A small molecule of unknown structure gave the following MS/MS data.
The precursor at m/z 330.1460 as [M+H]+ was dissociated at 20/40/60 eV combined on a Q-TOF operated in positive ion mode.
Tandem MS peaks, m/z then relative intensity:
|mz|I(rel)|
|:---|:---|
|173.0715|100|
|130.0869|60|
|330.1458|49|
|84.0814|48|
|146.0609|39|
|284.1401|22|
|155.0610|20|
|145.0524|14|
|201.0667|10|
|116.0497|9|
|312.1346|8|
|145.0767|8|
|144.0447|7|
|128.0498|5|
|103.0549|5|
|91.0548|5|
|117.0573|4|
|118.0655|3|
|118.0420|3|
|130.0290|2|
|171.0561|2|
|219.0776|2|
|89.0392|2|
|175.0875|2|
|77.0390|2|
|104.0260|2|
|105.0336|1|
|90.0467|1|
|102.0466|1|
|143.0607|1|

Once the [M+H]+ adduct is accounted for, M = 330.1460 - 1.0073 = 329.1387 Da.
Of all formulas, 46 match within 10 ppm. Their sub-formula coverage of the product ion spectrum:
C10H19N9O2S +1.5 ppm, 94%
C17H19N3O4 +3.5 ppm, 100%
C11H20N7O3P +6.7 ppm, 92%
C12H17F2N7O2 -7.5 ppm, 89%
C10H16FN9O3 +8.2 ppm, 94%
Formula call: C17H19N3O4 | +3.5 ppm | RDBE 10
Subformula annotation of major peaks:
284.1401 C16H18N3O2+, loss of formic acid (or H2O + CO) (CH2O2)
201.0667 C11H9N2O2+, loss of C6H11NO2
173.0715 C10H9N2O+, loss of C7H11NO3
155.0610 C10H7N2+, loss of C7H13NO4
130.0869 C6H12NO2+, loss of C11H8N2O2
116.0497 C8H6N+, loss of C9H14N2O4
84.0814 C5H10N+, loss of C12H10N2O4; tetrahydropyridinium (piperidine type)
Cleavage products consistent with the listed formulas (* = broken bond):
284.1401 *C1CCCCN1C(=O)Cc1nn(C)c(=O)c2ccccc12
201.0667 *C(=O)Cc1nn(C)c(=O)c2ccccc12
173.0715 *Cc1nn(C)c(=O)c2ccccc12
130.0869 *N1CCCCC1C(=O)O
Conclusion: 1-[2-(3-methyl-4-oxo-3,4-dihydrophthalazin-1-yl)acetyl]piperidine-2-carboxylic acid, C17H19N3O4, Cn1nc(CC(=O)N2CCCCC2C(=O)O)c2ccccc2c1=O.
